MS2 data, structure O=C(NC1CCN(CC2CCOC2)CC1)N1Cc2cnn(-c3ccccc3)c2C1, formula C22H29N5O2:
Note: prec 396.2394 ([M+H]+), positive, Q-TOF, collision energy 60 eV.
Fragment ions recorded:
70.066 16 C4H8N+
96.081 15 C6H10N+
98.097 100 C6H12N+
115.055 21
117.057 6
130.065 22
139.087 70 C7H11N2O+
140.050 6 C10H6N+
142.065 29 C10H8N+
156.069 16 C10H8N2+
157.076 25 C10H9N2+
167.061 16 C11H7N2+
168.068 7 C11H8N2+
169.076 70 C11H9N2+
211.145 14 C11H19N2O2+
212.082 30 C12H10N3O+
Ion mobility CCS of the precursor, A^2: 205.4
